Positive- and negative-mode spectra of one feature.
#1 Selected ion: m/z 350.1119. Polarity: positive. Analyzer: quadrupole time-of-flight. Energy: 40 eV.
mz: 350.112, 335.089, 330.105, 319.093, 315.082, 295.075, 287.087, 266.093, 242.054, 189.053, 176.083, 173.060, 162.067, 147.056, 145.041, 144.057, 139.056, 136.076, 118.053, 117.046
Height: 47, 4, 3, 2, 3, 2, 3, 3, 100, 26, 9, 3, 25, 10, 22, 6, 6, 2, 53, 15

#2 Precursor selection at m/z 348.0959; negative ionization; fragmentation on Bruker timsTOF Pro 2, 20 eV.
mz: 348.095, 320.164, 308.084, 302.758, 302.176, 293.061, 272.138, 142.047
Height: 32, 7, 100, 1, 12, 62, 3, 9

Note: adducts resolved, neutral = 349.1046 from 350.1119 as [M+H]+; 349.1032 from 348.0959 as [M-H]-.
{"formula": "C17H14F3N3O2", "fragments": "from the [M-H]- precursor, 308.084 C17H11FN3O2-; 293.061 C16H8FN3O2-", "name": "N-[2,2,2-trifluoro-1-(4-methoxyphenyl)ethyl]imidazo[1,2-a]pyridine-6-carboxamide", "smiles": "COc1ccc(C(NC(=O)c2ccc3nccn3c2)C(F)(F)F)cc1"}
